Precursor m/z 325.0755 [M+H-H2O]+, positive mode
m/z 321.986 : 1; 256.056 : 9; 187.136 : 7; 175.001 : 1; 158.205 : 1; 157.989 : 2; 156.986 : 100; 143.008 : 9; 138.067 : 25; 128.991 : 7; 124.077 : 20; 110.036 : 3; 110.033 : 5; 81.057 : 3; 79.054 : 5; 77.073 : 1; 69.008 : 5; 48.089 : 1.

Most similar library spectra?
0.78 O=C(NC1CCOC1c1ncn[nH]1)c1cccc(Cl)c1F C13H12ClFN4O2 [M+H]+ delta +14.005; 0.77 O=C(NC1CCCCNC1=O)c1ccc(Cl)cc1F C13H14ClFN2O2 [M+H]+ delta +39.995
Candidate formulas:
C10H19ClF4N2O2S (-1.2 ppm), C15H16ClFN2O4 (+1.5 ppm), C10H16F2N4O5S (-6.3 ppm), C15H16ClF5O (-6.4 ppm), C10H19ClN4O5S (+6.8 ppm); 101 CHNOPSFCl formulas within 10 ppm
Composition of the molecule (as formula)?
C15H16ClFN2O4
Which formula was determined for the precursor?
C15H15ClFN2O3+
Note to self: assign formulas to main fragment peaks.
256.056 C12H12ClFNO2+; 156.986 C7H3ClFO+; 128.991 C6H3ClF+
Putative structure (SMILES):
C(=O)(c1cc(Cl)ccc1F)N1CC(C(=O)NC)CCC1C(=O)O
MS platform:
Bruker timsTOF Pro 2
Energy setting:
40 eV
Collision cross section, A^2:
171.2
